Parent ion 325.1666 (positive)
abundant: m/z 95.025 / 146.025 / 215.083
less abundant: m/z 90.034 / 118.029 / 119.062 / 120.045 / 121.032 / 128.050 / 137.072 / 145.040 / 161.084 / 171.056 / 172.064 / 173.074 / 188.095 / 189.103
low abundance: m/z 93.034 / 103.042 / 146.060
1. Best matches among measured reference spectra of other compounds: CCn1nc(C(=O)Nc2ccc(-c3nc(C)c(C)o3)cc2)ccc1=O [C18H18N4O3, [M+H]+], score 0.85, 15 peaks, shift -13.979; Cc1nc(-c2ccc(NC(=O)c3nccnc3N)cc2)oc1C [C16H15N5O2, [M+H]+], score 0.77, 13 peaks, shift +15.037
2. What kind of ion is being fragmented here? [M+H]+
3. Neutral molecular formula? C18H20N4O2
4. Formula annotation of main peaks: 215.083 C12H11N2O2+; 189.103 C11H13N2O+; 118.029 C7H4NO+; 95.025 C4H3N2O+; 90.034 C6H4N+
5. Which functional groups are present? amide; benzene ring; pyrazole
6. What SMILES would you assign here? Cc1nc(-c2ccc(NC(=O)c3ccn(C(C)C)n3)cc2)oc1C
7. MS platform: Bruker timsTOF Pro 2
8. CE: 60 eV
9. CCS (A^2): 188.3
